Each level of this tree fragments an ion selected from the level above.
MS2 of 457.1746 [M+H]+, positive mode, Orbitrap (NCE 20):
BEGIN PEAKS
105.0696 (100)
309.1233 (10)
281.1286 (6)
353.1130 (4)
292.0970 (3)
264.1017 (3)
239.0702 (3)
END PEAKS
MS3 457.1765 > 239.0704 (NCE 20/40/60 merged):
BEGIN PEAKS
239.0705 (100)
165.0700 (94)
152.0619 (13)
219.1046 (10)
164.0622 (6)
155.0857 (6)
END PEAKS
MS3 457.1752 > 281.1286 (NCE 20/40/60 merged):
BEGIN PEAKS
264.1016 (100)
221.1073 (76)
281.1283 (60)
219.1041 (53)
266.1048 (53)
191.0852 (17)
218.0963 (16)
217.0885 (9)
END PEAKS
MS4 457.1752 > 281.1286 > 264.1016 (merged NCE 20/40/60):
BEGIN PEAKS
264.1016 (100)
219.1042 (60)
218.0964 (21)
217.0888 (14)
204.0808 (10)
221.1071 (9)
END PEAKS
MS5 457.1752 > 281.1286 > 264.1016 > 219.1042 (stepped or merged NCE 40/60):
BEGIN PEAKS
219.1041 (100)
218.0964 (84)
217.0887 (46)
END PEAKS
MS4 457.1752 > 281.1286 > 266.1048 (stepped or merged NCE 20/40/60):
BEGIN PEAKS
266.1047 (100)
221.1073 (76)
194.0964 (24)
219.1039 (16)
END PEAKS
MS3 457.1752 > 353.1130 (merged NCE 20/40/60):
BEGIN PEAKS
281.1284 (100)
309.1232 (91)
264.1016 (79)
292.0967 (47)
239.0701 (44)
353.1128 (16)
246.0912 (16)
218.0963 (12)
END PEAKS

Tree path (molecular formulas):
C27H25N2O5+ -(C10H8O3)-> C17H17N2O2+ -(H3N)-> C17H14NO2+ -(CHO2)-> C16H13N+
C27H25N2O5+ -(C10H8O3)-> C17H17N2O2+ -(CH3)-> C16H14N2O2+
C27H25N2O5+ -(C8H8)-> C19H17N2O5+
{"formula": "C27H24N2O5", "class": "Biphenyls and derivatives", "smiles": "O=C(O)Cc1ccc(-c2ccc(-c3onc(C)c3NC(=O)OC(C)c3ccccc3)cc2)cc1"}
